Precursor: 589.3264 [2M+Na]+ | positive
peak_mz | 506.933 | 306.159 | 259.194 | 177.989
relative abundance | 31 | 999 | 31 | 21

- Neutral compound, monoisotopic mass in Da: 283.1685
- What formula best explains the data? C17H21N3O
- Precursor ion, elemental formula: C34H42N6NaO2+
- Interpreted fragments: 306.159 C17H21N3NaO+
- Instrument: Bruker timsTOF Pro 2
- Which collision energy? stepped 20/40/60 eV
- Collision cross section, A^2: 246.2
